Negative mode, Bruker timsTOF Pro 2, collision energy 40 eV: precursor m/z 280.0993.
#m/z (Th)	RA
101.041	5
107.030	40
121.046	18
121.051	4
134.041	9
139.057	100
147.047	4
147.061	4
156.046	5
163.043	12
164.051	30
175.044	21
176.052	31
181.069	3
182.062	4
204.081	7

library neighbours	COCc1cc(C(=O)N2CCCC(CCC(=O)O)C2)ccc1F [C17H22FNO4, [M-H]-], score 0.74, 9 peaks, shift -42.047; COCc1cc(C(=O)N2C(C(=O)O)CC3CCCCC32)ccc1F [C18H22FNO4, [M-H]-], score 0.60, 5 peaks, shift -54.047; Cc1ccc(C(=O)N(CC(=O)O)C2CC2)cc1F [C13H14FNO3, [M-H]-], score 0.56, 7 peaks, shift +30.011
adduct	[M-H]-
formula	C14H16FNO4
fragments	176.052 C10H7FNO-; 139.057 C8H8FO-; 107.030 C7H4F-
smiles	COCc1cc(C(=O)N(CC(=O)O)C2CC2)ccc1F
